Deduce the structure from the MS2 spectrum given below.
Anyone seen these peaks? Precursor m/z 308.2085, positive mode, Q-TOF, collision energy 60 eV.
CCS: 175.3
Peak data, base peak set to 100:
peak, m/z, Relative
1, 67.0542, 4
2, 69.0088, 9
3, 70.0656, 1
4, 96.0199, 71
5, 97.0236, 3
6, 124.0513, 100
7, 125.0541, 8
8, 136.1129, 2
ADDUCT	[M+H]+
FORMULA	C15H25N5O2
SMILES	CCn1ncc(C(=O)NC2CCCC2N2CCC(OC)C2)n1
